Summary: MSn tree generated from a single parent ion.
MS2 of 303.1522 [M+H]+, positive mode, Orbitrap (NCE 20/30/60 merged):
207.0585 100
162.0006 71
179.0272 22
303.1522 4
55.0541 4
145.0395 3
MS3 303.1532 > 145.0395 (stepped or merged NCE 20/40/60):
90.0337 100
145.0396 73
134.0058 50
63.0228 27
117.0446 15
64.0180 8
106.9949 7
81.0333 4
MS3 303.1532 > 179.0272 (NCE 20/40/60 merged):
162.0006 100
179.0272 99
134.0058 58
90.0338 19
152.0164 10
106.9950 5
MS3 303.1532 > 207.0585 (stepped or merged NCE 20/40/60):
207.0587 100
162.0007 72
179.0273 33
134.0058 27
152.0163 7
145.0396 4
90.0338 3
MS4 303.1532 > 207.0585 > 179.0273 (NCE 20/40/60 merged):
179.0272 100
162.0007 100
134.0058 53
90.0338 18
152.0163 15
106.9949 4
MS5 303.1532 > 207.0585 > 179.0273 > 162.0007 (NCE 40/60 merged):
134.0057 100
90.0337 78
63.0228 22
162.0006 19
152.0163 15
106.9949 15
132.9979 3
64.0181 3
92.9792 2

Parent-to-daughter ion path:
C17H23N2OS+ -(C9H18S)-> C8H5N2O+
C17H23N2OS+ -(C9H16)-> C8H7N2OS+
C17H23N2OS+ -(C7H12)-> C10H11N2OS+ -(C2H4)-> C8H7N2OS+ -(H3N)-> C8H4NOS+
MolecularFormula:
C17H22N2OS
2D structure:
CCSc1nc2ccccc2c(=O)n1C1CCC(C)CC1
